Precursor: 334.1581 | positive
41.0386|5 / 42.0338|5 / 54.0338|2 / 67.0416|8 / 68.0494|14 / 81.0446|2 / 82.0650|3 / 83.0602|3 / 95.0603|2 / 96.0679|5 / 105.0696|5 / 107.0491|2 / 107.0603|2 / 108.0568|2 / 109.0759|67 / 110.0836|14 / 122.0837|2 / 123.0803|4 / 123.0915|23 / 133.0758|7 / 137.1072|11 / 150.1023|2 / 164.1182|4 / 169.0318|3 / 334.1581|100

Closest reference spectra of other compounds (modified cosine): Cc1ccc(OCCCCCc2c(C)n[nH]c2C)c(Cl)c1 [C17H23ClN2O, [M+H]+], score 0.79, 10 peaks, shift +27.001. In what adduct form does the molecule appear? [M+H]+. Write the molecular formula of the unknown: C17H23N3O2S. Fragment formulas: 137.1072 C8H13N2+, 133.0758 C8H9N2+, 123.0915 C7H11N2+, 110.0836 C6H10N2+, 109.0759 C6H9N2+, 105.0696 C8H9+, 68.0494 C4H6N+, 67.0416 C4H5N+. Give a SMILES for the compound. N1(S(=O)(=O)c2ccc(C)c(C)c2)CCC(c2cncn2C)CC1. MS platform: Orbitrap ID-X, MSn scans merged into one pseudo-MS2. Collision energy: merged NCE 20/40/60.
